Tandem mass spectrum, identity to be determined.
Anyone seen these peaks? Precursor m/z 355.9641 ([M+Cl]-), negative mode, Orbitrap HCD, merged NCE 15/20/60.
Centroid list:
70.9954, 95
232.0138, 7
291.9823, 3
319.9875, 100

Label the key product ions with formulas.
319.9875 C11H6ClF3N3OS-
How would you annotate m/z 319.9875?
C11H6ClF3N3OS-
Elemental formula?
C11H7ClF3N3OS
Ring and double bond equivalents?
8
Which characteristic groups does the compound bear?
amide; benzene ring; trifluoromethyl; aryl chloride
Which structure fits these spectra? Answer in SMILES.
Cc1nnsc1C(=O)Nc1cc(C(F)(F)F)ccc1Cl
